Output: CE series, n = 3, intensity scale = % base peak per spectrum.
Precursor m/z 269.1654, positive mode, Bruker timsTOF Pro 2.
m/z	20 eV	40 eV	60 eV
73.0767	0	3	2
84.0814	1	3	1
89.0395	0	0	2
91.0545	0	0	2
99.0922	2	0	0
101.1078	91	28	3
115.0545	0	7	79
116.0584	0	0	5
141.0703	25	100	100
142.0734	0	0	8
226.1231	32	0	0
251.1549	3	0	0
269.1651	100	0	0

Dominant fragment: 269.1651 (C17H21N2O+) at low energy, 141.0703 (C11H9+) at high energy.
Which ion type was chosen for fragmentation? [M+H]+. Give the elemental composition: C17H20N2O. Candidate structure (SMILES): O=C(Cc1cccc2ccccc12)N1CCCNCC1.
